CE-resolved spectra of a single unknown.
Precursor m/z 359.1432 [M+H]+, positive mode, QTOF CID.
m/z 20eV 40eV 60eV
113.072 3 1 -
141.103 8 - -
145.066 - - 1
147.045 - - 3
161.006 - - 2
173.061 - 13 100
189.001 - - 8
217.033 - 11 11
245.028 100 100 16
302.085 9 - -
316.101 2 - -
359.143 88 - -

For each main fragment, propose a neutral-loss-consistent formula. 245.028 C13H9O3S+, 217.033 C12H9O2S+. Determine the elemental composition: C19H22N2O3S. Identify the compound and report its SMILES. CN1CCCN(C(=O)c2ccc(-c3ccc4c(c3)OCCO4)s2)CC1.
